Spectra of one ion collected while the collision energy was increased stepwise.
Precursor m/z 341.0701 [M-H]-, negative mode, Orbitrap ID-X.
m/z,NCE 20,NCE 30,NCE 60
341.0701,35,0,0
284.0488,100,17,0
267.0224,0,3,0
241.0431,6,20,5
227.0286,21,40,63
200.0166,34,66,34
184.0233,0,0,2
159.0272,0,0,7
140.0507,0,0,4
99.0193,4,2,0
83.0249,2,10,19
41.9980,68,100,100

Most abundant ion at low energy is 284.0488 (C14H10N3O2S-); at high energy it is 41.9980 (CNO-).
1. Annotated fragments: 284.0488 C14H10N3O2S-, 241.0431 C13H9N2OS-, 227.0286 C12H7N2OS-, 83.0249 C3H3N2O-, 41.9980 CNO-
2. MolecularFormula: C16H14N4O3S
3. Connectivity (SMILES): CNC(=O)NC(=O)Cn1cnc2sc(-c3ccccc3)cc2c1=O
